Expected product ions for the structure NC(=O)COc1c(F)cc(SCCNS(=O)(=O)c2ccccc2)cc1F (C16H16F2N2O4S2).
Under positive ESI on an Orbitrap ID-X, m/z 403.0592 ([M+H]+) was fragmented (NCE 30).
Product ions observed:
[58.028, 43][C2H4NO+] [218.008, 100][C8H6F2NO2S+] [246.040, 6][C10H10F2NO2S+] [344.063, 8] [345.072, 3]
